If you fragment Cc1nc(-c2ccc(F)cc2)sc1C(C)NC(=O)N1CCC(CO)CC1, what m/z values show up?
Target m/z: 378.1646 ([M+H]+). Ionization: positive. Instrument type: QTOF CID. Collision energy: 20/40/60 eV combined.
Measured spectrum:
263.0664 999 C13H12FN2OS+
378.1653 674 C19H25FN3O2S+
220.0599 362 C12H11FNS+
194.0446 173 C10H9FNS+
219.0394 91 C11H8FN2S+
193.0364 61 C10H8FNS+
220.0466 57 C11H9FN2S+
122.0410 36
142.0873 36 C7H12NO2+
116.1078 23 C6H14NO+
